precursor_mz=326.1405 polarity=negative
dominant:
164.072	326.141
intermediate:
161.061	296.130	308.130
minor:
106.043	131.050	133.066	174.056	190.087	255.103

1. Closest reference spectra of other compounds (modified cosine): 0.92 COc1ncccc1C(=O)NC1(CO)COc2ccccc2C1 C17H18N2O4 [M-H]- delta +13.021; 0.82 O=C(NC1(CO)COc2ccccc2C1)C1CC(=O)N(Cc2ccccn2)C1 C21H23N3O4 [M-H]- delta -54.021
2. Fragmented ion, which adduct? [M-H]-
3. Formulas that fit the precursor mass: C12H18F5N5 (-1.4 ppm), C19H21NO4 (+2.2 ppm), C9H19F6N5O (-4.9 ppm), C12H18FN7O3 (+6.9 ppm), C13H26ClNO6 (+8.9 ppm); 38 CHNOPSFCl formulas within 10 ppm
4. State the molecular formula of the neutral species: C19H21NO4
5. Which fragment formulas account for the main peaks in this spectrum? 308.130 C19H18NO3-; 296.130 C18H18NO3-; 190.087 C11H12NO2-; 164.072 C9H10NO2-; 161.061 C10H9O2-
6. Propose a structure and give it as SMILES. COc1cc(C(=O)NC2(CO)COc3ccccc3C2)ccc1C
7. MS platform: Bruker timsTOF Pro 2
8. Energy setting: stepped 20/40/60 eV
9. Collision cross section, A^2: 184.1
